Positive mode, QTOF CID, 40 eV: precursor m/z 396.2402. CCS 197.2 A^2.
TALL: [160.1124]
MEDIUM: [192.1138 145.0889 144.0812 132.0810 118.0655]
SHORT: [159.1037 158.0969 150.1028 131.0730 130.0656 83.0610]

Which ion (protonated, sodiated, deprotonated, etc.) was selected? [M+H]+
What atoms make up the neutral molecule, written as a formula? C22H29N5O2
Deduced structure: CC(=O)NC1CN(C(=O)C2(c3ccc(N(C)C)cc3)CC2)CC1c1nccn1C
